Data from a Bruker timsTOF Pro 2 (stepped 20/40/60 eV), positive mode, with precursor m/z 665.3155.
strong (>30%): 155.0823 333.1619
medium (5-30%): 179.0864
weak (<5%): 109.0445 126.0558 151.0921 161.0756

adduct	[2M+H]+
formula	C18H21FN2O3
fragments	179.0864 C11H12FO+, 109.0445 C7H6F+
diagnostic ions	109.0445 = fluorobenzyl
smiles	CC(CC(=O)N1CC(c2cc(CO)on2)C1)Cc1cccc(F)c1
